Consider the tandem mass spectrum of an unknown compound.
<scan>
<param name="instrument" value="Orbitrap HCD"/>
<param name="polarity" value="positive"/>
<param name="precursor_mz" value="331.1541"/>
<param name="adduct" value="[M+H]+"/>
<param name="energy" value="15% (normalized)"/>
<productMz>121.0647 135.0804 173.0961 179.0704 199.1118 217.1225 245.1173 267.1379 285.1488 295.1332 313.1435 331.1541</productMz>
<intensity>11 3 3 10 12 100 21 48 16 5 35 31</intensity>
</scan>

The [M+H]+ assignment implies a neutral mass of 331.1541 - 1.0073 = 330.1468 Da.
We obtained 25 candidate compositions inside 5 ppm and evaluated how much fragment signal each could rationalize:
C10H24FN4O5P 0.0 ppm, 91%
C19H22O5 +0.3 ppm, 98%
C17H24F2O2S +1.0 ppm, 77%
C9H20F2N6O5 +1.5 ppm, 93%
C13H23N4O4P +3.4 ppm, 61%
Best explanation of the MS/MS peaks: C19H22O5 (+0.3 ppm, RDBE 9).
Fragment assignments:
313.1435 C19H21O4+, loss of water (H2O)
295.1332 C19H19O3+, loss of two waters (H4O2)
285.1488 C18H21O3+, loss of formic acid (or H2O + CO) (CH2O2)
267.1379 C18H19O2+, loss of CH4O3
245.1173 C15H17O3+, loss of C4H6O2
217.1225 C14H17O2+, loss of C5H6O3
199.1118 C14H15O+, loss of C5H8O4
179.0704 C10H11O3+, loss of C9H12O2
121.0647 C8H9O+, loss of C11H14O4
Substructures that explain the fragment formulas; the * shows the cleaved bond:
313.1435 *C12CCC(C)C3(CC(c4ccoc4)OC3=O)C1CC(=O)C=C2C
285.1488 *C(CC1(*)C(C)CCC2(O)C(C)=CC(=O)CC21)c1ccoc1
245.1173 *C1CC2(C(=O)O1)C(C)CCC1(*)C(C)=CC(=O)CC12
179.0704 *C(C)C1(*)CC(c2ccoc2)OC1=O
Answer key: 5'-(furan-3-yl)-4a-hydroxy-4,7-dimethylspiro[5,6,7,8a-tetrahydro-1H-naphthalene-8,3'-oxolane]-2,2'-dione (C19H22O5); SMILES CC1=CC(=O)CC2C1(O)CCC(C)C21CC(c2ccoc2)OC1=O
Where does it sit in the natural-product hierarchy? Terpenoids / Diterpenoids / Colensane and Clerodane diterpenoids
Reported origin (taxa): Croton schiedeanus
